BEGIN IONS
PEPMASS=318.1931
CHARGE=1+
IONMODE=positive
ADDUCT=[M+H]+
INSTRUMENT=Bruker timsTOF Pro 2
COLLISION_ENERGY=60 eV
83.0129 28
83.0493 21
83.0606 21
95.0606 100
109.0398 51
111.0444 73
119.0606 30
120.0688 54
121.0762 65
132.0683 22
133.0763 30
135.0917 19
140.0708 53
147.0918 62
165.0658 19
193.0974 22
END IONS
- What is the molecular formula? C16H23N5O2
- Structural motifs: amide; imidazole; pyrazole
- 2D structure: CN(CCn1cccn1)C(=O)C1CCCOC1c1nccn1C
